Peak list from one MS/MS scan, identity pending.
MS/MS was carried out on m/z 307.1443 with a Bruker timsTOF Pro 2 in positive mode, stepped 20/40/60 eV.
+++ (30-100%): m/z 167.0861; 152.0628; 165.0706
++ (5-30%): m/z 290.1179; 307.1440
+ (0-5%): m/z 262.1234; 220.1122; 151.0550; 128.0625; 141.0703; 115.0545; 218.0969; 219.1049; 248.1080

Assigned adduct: [M+H]+. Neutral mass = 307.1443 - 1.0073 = 306.1370 Da.
Mass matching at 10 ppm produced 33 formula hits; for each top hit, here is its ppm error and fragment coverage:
C19H18N2O2 +0.6 ppm, 100%
C9H16F2N8O2 +1.9 ppm, 99%
C12H15FN8O +5.7 ppm, 100%
Parsimony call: C19H18N2O2 (+0.6 ppm, RDBE 12) beats C12H15FN8O, which covers the fragments equally but needs more heteroatom kinds.
Diagnostic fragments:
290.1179 C19H16NO2+, loss of ammonia (H3N)
167.0861 C13H11+, loss of C6H8N2O2
165.0706 C13H9+, loss of C6H10N2O2
Structural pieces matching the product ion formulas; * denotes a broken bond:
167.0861 *C(c1ccccc1)c1ccccc1
165.0706 *C(c1ccccc1)c1ccccc1
Compound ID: N-(5-methyl-1,2-oxazol-4-yl)-3,3-diphenylpropanamide; molecular formula C19H18N2O2; SMILES Cc1oncc1NC(=O)CC(c1ccccc1)c1ccccc1
